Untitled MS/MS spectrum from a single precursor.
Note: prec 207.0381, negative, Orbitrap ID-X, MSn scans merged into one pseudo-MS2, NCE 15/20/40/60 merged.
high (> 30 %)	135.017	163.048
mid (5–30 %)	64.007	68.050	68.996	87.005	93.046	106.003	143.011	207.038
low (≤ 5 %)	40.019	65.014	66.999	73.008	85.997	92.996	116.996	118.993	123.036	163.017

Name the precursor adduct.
[M-H]-
MolecularFormula:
C7H7F3N2O2
Which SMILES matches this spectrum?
CCn1cc(C(=O)O)c(C(F)(F)F)n1
